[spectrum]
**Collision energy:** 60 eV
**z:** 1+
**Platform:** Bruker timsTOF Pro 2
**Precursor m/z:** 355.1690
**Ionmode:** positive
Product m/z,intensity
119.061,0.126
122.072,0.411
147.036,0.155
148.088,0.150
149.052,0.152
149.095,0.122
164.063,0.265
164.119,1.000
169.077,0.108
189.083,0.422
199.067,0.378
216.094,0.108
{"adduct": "[M+H]+", "precursor_ion": "C18H20FN6O+", "formula": "C18H19FN6O", "smiles": "Cc1cc(N2CCCC(Nc3ncnc4c(F)cccc34)C2=O)n(C)n1"}
